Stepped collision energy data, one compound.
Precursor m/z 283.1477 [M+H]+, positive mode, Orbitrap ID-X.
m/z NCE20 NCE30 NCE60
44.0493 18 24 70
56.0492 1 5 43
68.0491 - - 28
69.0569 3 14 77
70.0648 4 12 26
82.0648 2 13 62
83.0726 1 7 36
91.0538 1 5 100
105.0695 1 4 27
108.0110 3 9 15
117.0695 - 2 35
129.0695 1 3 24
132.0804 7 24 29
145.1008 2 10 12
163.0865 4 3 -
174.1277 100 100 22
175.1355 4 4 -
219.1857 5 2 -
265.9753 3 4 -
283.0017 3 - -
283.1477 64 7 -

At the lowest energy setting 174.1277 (C12H16N+) is the base peak; at the highest, 91.0538 (C7H7+) is.
Fragments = 174.1277 C12H16N+; 145.1008 C11H13+; 129.0695 C10H9+; 117.0695 C9H9+; 108.0110 C2H6NO2S+; 105.0695 C8H9+; 91.0538 C7H7+; 83.0726 C5H9N+
Formula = C14H22N2O2S
Smiles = CN(C)S(=O)(=O)N1CCC(Cc2ccccc2)CC1
